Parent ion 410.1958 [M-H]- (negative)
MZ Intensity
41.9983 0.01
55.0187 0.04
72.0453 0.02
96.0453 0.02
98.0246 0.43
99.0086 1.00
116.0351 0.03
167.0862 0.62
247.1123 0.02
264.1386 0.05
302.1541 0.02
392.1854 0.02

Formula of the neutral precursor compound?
C24H29NO5
What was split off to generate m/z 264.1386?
C6H10O4
Which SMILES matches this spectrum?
CCOC(=O)C(C)CC(Cc1ccc(-c2ccccc2)cc1)NC(=O)CCC(=O)O
Compound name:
Sacubitril
MS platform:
Orbitrap ID-X
CE:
NCE 30%
